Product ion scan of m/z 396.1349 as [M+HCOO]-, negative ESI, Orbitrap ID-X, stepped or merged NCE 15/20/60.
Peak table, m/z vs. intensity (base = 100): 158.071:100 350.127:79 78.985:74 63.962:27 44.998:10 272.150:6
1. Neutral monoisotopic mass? 351.1365
2. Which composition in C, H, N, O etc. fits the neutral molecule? C15H21N5O3S
3. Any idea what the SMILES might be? O=S(C)(=O)N(C)CC(=O)NCCn1nc(-c2ccncc2)cc1C
